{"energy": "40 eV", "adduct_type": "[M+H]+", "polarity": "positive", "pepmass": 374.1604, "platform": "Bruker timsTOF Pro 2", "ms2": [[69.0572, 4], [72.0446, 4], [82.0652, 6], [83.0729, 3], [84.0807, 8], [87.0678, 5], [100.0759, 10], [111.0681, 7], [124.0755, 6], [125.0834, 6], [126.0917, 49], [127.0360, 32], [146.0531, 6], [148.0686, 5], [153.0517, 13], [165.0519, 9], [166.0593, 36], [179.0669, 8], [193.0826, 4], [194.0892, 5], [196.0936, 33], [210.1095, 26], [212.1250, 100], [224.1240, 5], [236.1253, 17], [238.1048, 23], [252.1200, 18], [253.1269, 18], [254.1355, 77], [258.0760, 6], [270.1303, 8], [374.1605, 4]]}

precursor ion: C18H26F2NO3S+
formula: C18H25F2NO3S
smiles: CC(C)CS(=O)(=O)CC(=O)N1CCC(Cc2ccc(F)c(F)c2)CC1
